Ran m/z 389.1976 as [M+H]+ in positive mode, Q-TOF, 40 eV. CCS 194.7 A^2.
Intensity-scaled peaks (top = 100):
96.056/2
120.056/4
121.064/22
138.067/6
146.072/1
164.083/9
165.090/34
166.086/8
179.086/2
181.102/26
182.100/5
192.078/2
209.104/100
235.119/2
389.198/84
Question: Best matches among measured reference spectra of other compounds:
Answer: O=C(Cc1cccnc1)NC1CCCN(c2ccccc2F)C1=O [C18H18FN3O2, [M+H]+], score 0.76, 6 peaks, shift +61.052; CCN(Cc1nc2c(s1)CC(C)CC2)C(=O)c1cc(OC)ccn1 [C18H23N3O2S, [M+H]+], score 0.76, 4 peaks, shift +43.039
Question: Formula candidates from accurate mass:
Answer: C10H23F3N10O3 (-0.9 ppm), C23H24N4O2 (+1.0 ppm), C18H25ClN8 (+3.2 ppm), C23H29FO2S (+8.0 ppm), C13H28N10S2 (-9.4 ppm); 86 CHNOPSFCl formulas within 10 ppm
Question: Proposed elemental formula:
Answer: C23H24N4O2
Question: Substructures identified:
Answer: amide; alcohol; benzene ring; pyrrolidine; pyrimidine
Question: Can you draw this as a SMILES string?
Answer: c1ccccc1-c1ccc(C(C)NC(=O)C2CC(O)CN2c2ccncn2)cc1
